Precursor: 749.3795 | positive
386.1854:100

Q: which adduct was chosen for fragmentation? [2M+Na]+. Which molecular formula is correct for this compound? C22H25N3O2. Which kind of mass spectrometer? Bruker timsTOF Pro 2. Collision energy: 20 eV.
